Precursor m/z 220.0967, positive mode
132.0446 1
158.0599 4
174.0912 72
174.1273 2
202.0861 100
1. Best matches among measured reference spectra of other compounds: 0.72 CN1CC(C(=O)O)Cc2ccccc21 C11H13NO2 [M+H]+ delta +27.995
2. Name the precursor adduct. [M+H]+
3. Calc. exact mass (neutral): 219.0895
4. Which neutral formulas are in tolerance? C10H15F2NS (+0.4 ppm), C12H13NO3 (-0.5 ppm), C7H14ClN5O (+3.4 ppm), C6H14N5O2P (+4.2 ppm)
5. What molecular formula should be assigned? C12H13NO3
6. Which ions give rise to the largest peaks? 202.0861 C12H12NO2+; 174.0912 C11H12NO+; 158.0599 C10H8NO+
7. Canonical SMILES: O=C1Nc2ccccc2CC1CCC(=O)O
8. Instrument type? Orbitrap ID-X
9. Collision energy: NCE 20
